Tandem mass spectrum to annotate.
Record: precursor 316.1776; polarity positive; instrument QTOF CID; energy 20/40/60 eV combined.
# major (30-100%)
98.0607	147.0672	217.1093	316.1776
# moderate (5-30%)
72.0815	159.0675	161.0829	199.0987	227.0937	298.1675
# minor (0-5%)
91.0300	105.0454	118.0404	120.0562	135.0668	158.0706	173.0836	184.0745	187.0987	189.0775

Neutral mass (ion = [M+H]+): 316.1776 - 1.0073 = 315.1703 Da.
23 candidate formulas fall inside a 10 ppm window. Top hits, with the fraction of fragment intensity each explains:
C16H21N5O2 +2.5 ppm, 100%
C14H26N3O3P -2.7 ppm, 98%
C15H26ClN3O2 -3.3 ppm, 94%
C15H25NO6 +6.8 ppm, 95%
Tie-break: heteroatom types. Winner C16H21N5O2 (+2.5 ppm, RDBE 9); runner-up C14H26N3O3P needs more element kinds.
Main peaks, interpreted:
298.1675 C16H20N5O+, loss of water (H2O)
227.0937 C12H11N4O+, loss of C4H11NO
217.1093 C11H13N4O+, loss of C5H9NO
199.0987 C11H11N4+, loss of C5H11NO2
161.0829 C8H9N4+, loss of C8H13NO2
159.0675 C8H7N4+, loss of C8H15NO2
147.0672 C7H7N4+, loss of C9H15NO2
98.0607 C5H8NO+, loss of C11H14N4O
72.0815 C4H10N+, loss of C12H12N4O2
Substructures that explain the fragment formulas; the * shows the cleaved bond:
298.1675 *C1(C(=O)N2CCCC2)CCCN(c2nc(C)cc(C#N)n2)C1
227.0937 *C(=O)C1(*)CCCN(c2nc(C)cc(C#N)n2)C1
217.1093 *C1(O)CCCN(c2nc(C)cc(C#N)n2)C1
199.0987 *C1(*)CCCN(c2nc(C)cc(C#N)n2)C1
Everything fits Cc1cc(C#N)nc(N2CCCC(O)(C(=O)N3CCCC3)C2)n1, a C16H21N5O2 molecule.
